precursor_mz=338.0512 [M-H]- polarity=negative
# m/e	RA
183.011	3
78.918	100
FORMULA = C14H18BrN3O2
FRAGMENTS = 78.918 Br-
SMILES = C1CC1C(C(=O)O)N1CCN(c2ccc(Br)cn2)CC1
NAME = 2-[4-(5-bromopyridin-2-yl)piperazin-1-yl]-2-cyclopropylacetic acid
INSTRUMENT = Bruker timsTOF Pro 2
COLLISION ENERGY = 60 eV
CCS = 201.1
